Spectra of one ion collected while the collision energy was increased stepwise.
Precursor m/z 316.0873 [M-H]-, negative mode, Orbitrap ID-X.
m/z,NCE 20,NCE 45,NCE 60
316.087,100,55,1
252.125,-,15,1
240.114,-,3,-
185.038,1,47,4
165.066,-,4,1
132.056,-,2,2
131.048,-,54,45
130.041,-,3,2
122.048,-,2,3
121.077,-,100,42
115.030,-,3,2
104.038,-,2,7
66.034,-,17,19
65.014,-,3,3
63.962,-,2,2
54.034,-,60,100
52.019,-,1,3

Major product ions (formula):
185.038 C7H9N2O2S-, 131.048 C7H5N3-, 121.077 C7H9N2-, 66.034 C4H4N-
Top-ranked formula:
C14H15N5O2S
In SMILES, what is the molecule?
Cn1nc(C2CC2)cc1S(=O)(=O)Nc1cccc2[nH]ncc12
